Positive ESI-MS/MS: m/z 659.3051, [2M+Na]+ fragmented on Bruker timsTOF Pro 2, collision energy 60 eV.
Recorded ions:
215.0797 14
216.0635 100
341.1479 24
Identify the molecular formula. C17H22N2O4
Write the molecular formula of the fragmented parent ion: C34H44N4NaO8+
Note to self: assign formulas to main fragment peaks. 341.1479 C17H22N2NaO4+, 215.0797 C10H12N2NaO2+
Structure, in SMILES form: O=C(CCNC(=O)c1ccccc1)NC1(C(=O)O)CCCCC1
Name: 1-[3-(phenylformamido)propanamido]cyclohexane-1-carboxylic acid
